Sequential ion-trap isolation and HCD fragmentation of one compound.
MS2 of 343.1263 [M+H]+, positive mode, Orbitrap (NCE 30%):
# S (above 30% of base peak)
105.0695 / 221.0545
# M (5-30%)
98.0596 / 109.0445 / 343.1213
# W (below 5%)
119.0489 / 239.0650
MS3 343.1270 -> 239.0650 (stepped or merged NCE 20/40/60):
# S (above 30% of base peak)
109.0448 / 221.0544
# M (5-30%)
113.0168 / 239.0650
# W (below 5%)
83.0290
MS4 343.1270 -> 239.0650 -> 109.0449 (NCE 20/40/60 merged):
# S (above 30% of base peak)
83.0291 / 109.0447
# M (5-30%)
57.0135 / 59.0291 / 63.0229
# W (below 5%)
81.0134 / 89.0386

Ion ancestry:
C19H20FN2OS+ -(C8H8)-> C11H12FN2OS+ -(C4H6N2OS)-> C7H6F+
FORMULA: C19H19FN2OS
SMILES: Cc1ccc(Cn2c(CO)cnc2SCc2ccccc2F)cc1
